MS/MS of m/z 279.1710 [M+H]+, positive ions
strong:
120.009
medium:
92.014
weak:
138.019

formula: C15H22N2O3
rdbe: 6
smiles: CC(C)(C)C1CCN(C(=O)c2c[nH]c(C(=O)O)c2)CC1
instrument: Bruker timsTOF Pro 2
collision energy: 60 eV
ccs: 172.1
